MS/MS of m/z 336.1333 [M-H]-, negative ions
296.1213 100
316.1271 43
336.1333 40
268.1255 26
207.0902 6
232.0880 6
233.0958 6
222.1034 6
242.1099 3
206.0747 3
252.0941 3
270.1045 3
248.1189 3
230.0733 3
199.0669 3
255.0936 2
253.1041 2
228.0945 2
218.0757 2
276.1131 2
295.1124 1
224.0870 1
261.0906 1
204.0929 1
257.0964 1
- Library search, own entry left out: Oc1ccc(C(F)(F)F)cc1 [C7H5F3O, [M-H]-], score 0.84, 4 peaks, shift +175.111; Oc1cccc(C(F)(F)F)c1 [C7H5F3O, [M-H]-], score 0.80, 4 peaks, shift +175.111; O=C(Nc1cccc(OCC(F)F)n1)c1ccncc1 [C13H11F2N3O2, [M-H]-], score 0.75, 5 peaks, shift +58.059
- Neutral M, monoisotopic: 337.1402
- Candidate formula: C17H18F3N3O
- Top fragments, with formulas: 316.1271 C17H16F2N3O-; 296.1213 C17H15FN3O-; 268.1255 C16H15FN3-; 242.1099 C14H13FN3-; 222.1034 C14H12N3-
- Translate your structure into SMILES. Cc1cc(C)n(-c2ccc(NC(=O)C3(C)CC(F)(F)C3)cc2F)n1
- Instrument: Bruker timsTOF Pro 2
- Energy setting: stepped 20/40/60 eV
- CCS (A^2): 184.0
